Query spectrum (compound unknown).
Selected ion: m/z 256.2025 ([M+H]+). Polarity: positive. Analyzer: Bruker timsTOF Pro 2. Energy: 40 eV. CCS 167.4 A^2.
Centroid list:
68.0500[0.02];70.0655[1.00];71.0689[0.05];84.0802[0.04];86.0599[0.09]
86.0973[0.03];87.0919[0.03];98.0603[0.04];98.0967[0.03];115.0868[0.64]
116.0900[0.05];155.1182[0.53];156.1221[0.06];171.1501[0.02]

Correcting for [M+H]+, the parent compound comes out at 256.2025 - 1.0073 = 255.1952 Da.
We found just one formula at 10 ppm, C13H25N3O2, with +2.1 ppm error and RDBE 3.
Taking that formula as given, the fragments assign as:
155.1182 C8H15N2O+, loss of C5H11NO
115.0868 C5H11N2O+, loss of C8H15NO
98.0603 C5H8NO+, loss of C8H18N2O
87.0919 C4H11N2+, loss of C9H15NO2
86.0599 C4H8NO+, loss of C9H18N2O
84.0802 C5H10N+, loss of C8H16N2O2
70.0655 C4H8N+, loss of C9H18N2O2
Structural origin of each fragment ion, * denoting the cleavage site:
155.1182 *CN(CC)CC(=O)NC1CC1
98.0603 *CC(=O)NC1CC1
86.0599 *C(=O)NC1CC1
70.0655 *NC(C)(C)C
Our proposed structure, N(C(=O)CN(CC)CC(=O)NC1CC1)C(C)(C)C, matches the formula C13H25N3O2.
